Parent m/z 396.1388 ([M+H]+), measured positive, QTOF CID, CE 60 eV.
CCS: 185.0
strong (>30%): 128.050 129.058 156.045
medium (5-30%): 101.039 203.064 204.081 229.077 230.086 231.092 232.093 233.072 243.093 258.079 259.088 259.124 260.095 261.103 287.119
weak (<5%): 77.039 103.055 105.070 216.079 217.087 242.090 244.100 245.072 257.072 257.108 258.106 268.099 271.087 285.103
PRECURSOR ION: C21H22N3O3S+
FORMULA: C21H21N3O3S
GROUPS: amide; sulfonamide; benzene ring; pyridine
NAME: N,N-dimethyl-1-(quinoline-4-carbonyl)-1,2,3,4-tetrahydroquinoline-7-sulfonamide
SMILES: CN(C)S(=O)(=O)c1ccc2c(c1)N(C(=O)c1ccnc3ccccc13)CCC2
